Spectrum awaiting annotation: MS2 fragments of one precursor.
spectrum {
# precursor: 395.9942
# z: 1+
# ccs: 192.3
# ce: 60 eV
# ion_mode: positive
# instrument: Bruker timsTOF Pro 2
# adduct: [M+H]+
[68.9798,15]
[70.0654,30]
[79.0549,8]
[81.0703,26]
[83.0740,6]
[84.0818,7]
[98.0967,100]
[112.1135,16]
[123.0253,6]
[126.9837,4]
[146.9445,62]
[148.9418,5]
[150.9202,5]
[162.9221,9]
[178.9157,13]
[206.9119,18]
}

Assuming [M+H]+, what neutral mass results? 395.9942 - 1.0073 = 394.9869 Da.
The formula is C13H18BrNO4S2 (+2.2 ppm, RDBE 5).
Interpreting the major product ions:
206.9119 C5H4BrO2S+, loss of C8H15NO2S
178.9157 C4H4BrOS+, loss of C9H15NO3S
162.9221 C4H4BrS+, loss of C9H15NO4S
112.1135 C7H14N+, loss of C6H5BrO4S2
98.0967 C6H12N+, loss of C7H7BrO4S2
84.0818 C5H10N+, loss of C8H9BrO4S2
81.0703 C6H9+, loss of C7H10BrNO4S2
79.0549 C6H7+, loss of C7H12BrNO4S2
70.0654 C4H8N+, loss of C9H11BrO4S2
Fragments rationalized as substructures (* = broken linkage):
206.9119 *OC(=O)c1cc(Br)c(*)s1
162.9221 *c1cc(Br)c(*)s1
112.1135 *N(CC(C)C)C1CC1
We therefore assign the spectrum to COC(=O)c1cc(Br)c(S(=O)(=O)N(CC(C)C)C2CC2)s1, a compound of formula C13H18BrNO4S2.
